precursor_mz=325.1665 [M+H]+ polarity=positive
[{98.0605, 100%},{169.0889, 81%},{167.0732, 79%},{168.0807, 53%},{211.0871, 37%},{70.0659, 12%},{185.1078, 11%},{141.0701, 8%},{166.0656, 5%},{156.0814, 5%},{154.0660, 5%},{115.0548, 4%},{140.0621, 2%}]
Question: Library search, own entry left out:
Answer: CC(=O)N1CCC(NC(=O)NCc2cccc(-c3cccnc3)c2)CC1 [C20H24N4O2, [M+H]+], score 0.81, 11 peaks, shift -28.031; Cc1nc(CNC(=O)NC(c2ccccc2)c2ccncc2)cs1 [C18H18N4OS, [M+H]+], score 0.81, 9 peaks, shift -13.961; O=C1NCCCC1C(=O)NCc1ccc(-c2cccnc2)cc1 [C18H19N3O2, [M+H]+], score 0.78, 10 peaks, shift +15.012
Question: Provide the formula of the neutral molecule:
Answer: C18H20N4O2
Question: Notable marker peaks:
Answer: 70.0659 = pyrrolinium (proline/pyrrolidine immonium)
Question: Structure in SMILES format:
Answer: CN1CC(NC(=O)NCc2cccc(-c3cccnc3)c2)CC1=O
Question: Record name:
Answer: 3-[(3S)-1-methyl-5-oxopyrrolidin-3-yl]-1-{[3-(pyridin-3-yl)phenyl]methyl}urea
Question: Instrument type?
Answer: Bruker timsTOF Pro 2
Question: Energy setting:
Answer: 60 eV
Question: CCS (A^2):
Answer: 172.2
